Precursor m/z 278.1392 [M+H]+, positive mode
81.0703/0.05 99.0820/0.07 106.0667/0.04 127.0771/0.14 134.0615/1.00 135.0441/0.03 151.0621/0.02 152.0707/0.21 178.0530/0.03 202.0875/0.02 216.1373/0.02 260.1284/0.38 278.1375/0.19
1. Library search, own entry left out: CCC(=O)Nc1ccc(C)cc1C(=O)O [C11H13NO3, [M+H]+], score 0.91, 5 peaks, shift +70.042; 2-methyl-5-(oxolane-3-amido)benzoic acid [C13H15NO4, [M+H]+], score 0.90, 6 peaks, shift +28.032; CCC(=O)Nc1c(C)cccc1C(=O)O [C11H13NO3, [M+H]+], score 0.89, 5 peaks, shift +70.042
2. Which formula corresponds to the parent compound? C15H19NO4
3. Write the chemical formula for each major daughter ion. 260.1284 C15H18NO3+, 152.0707 C8H10NO2+, 135.0441 C8H7O2+, 134.0615 C8H8NO+, 127.0771 C7H11O2+, 106.0667 C7H8N+, 99.0820 C6H11O+, 81.0703 C6H9+
4. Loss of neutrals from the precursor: H2O (water) to 260.1284
5. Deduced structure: Cc1cc(NC(=O)C2CCOC(C)C2)ccc1C(=O)O
6. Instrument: Bruker timsTOF Pro 2
7. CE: 20 eV
8. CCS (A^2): 169.3
